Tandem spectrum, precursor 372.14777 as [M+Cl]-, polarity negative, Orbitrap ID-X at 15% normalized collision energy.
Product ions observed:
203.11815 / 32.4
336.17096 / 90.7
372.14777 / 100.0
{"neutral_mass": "337.1790", "candidate_formulas": "C20H23N3O2 (-2.0 ppm), C11H25FN7O2P (-2.3 ppm), C13H20FN9O (+2.6 ppm), C12H25ClFN7O (-2.8 ppm), C14H28ClN3O4 (+4.6 ppm); 15 CHNOPSFCl formulas within 5 ppm", "formula": "C20H23N3O2", "fragments": "336.17096 C20H22N3O2-; 203.11815 C12H15N2O-", "smiles": "N(C(=O)Nc1cccc(C)c1)c1ccc2c(c1)N(C(=O)CC)CCC2"}
